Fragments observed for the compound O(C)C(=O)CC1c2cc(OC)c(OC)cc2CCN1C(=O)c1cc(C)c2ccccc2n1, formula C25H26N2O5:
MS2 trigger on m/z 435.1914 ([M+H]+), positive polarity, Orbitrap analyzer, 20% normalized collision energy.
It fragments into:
216.102 ... 72 = C13H14NO2+, 361.155 ... 100 = C22H21N2O3+, 403.165 ... 38 = C24H23N2O4+, 435.192 ... 14 = C25H27N2O5+
